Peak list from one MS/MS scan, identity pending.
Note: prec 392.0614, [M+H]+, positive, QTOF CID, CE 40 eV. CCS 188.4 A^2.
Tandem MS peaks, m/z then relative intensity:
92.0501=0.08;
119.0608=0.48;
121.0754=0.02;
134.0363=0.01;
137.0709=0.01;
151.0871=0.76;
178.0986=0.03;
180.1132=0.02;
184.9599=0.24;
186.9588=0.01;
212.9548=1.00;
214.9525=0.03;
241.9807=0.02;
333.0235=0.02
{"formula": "C17H18BrN3O3", "smiles": "COCc1ncc2c(n1)CCN(Cc1ccc(C(=O)O)cc1Br)C2", "name": "3-bromo-4-{[2-(methoxymethyl)-5H,6H,7H,8H-pyrido[4,3-d]pyrimidin-6-yl]methyl}benzoic acid"}
